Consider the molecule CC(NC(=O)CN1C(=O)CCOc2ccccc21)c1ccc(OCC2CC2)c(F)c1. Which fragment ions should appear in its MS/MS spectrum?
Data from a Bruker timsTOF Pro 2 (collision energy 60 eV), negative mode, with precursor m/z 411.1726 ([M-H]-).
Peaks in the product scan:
(93.0343, 12) | (107.0379, 23) | (118.0288, 18) | (120.0442, 36) | (136.0200, 23) | (138.0369, 6) | (152.0520, 50) | (192.0467, 100)
CCS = 202.6
